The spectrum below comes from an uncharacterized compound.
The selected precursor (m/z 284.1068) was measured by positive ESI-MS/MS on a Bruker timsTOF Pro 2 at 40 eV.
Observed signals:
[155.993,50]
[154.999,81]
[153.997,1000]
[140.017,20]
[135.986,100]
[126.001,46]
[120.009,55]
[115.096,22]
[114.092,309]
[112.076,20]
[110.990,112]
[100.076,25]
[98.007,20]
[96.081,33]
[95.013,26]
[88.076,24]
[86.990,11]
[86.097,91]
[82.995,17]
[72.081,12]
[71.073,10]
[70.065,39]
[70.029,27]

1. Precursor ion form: [M+H]+
2. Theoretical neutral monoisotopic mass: 283.0991
3. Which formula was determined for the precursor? C12H18N3O3S+
4. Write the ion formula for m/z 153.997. C6H4NO2S+
5. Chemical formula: C12H17N3O3S
6. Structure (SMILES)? CN1CCOC(CNC(=O)c2cc(C(N)=O)cs2)C1
